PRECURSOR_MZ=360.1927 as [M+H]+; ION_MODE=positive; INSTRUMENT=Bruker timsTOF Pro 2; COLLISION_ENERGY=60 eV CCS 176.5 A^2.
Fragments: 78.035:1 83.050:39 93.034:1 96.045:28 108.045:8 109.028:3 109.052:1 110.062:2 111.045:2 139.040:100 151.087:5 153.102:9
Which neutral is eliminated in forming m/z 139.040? C12H19N3O. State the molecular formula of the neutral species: C19H25N3O4. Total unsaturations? 9. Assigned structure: Cc1cc(CO)oc1C(=O)N1CCC(Oc2ccnc(CN(C)C)c2)C1.
